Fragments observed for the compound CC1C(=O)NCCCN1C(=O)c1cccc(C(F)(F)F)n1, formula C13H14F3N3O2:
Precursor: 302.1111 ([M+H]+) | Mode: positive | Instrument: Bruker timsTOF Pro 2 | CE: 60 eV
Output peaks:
# m/z  Intensität  Zuordnung
84.082  0.04  C5H10N+
126.015  0.15  C6H2F2N+
144.026  0.07
146.022  1.00  C6H3F3N+
153.026  0.04  C7H3F2N2+
164.032  0.03
173.034  0.03  C9H5N2O2+
174.017  0.07  C7H3F3NO+
Collision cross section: 162.4
